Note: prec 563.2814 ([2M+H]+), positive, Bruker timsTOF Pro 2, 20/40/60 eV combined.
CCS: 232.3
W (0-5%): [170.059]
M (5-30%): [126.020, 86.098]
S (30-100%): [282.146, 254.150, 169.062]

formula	C13H19N3O4
fragments	282.146 C13H20N3O4+; 254.150 C12H20N3O3+; 169.062 C7H9N2O3+; 126.020 C5H4NO3+; 86.098 C5H12N+
diagnostic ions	86.098 = leucine/isoleucine immonium
rdbe	6
smiles	COc1cc(C(=O)N2CCNC(=O)C2CC(C)C)on1
